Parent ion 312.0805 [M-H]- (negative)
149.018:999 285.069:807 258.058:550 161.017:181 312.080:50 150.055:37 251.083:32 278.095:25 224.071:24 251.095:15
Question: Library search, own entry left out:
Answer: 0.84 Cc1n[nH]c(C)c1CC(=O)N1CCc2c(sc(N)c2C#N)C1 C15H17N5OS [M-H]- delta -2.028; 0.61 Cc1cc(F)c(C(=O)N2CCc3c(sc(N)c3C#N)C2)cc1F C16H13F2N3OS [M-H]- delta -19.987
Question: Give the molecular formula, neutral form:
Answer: C16H15N3O2S
Question: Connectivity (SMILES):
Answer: Cc1ccc(C(=O)N2CCc3c(sc(N)c3C#N)C2)cc1O
Question: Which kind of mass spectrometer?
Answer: Bruker timsTOF Pro 2
Question: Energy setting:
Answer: 20 eV
Question: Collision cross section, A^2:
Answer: 190.4
